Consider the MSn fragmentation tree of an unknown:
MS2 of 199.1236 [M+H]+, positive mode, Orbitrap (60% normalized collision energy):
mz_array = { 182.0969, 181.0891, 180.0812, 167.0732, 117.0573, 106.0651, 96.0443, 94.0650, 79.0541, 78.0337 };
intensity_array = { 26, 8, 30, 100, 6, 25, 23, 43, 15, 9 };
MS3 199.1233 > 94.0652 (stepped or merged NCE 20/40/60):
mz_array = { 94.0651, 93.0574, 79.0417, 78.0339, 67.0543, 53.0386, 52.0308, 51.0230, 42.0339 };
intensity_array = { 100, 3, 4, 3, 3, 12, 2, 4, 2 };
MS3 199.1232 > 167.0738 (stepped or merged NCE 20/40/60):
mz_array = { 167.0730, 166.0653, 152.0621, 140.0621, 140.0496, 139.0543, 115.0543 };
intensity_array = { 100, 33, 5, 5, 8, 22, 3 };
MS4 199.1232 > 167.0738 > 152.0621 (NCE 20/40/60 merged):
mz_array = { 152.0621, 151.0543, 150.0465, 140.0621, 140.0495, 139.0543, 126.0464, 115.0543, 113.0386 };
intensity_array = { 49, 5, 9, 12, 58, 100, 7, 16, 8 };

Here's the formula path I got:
C13H15N2+ -(C7H7N)-> C6H8N+
C13H15N2+ -(CH6N)-> C12H9N+ -(HN)-> C12H8+
FORMULA: C13H14N2
CLASS: Organonitrogen compounds / Amines
SMILES: NC(Cc1ccccn1)c1ccccc1
NAME: Lanicemine
